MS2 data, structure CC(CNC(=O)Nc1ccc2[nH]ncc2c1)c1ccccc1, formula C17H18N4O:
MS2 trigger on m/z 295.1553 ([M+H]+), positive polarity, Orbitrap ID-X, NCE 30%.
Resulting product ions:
91.0539 68
107.0601 2
119.0853 50
134.0711 100
136.1120 7
160.0505 13
177.0773 3
295.1567 4
